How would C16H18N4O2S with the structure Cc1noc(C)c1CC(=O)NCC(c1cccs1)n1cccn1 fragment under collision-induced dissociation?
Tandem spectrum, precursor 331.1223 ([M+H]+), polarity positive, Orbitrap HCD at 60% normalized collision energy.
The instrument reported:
126.0369 100% C6H8NS+;
68.0491 44% C4H6N+;
110.0597 34% C6H8NO+;
99.0259 24% C5H7S+;
93.0570 14% C6H7N+;
97.0103 11% C5H5S+;
70.0648 2% C4H8N+
